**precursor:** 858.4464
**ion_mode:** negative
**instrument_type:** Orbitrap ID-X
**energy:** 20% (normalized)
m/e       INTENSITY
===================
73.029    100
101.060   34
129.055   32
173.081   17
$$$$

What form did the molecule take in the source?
[M+HCOO]-
From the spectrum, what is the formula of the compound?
C41H67NO15
Chemical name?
Midecamycin
Structure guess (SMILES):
O(C)C1C(OC(=O)CC)CC(=O)OC(C)CC=CC=CC(O)C(C)CC(CC=O)C1OC1OC(C)C(OC2CC(C)(O)C(OC(=O)CC)C(C)O2)C(N(C)C)C1O
Producer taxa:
Streptomyces mycarofaciens, Streptomyces fradiae
